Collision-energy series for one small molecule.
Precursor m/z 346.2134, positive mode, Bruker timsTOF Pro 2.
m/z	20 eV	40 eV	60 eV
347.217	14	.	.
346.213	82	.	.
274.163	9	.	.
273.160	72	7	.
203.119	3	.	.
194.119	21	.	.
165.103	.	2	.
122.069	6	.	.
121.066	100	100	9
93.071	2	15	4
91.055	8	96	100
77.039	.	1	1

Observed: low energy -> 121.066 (C8H9O+) base peak; high energy -> 91.055 (C7H7+) base peak.
adduct	[M+H]+
fragments	194.119 C11H16NO2+, 121.066 C8H9O+, 93.071 C7H9+, 91.055 C7H7+
formula	C19H27N3O3
smiles	COc1ccccc1CN(CCO)CC1CCOC1c1ccnn1C
